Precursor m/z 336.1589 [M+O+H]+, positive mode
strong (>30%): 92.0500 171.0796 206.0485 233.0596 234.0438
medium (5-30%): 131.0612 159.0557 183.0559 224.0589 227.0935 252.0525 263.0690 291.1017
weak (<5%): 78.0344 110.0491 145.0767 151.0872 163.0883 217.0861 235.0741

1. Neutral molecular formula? C13H25N3O4S
2. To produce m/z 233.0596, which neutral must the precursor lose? C5H13NO
3. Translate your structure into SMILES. CCN1CCN(C(=O)CCS(=O)(=O)N(C)C)C(C)(C)C1=O
4. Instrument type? Bruker timsTOF Pro 2
5. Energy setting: 40 eV
6. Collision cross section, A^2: 182.2
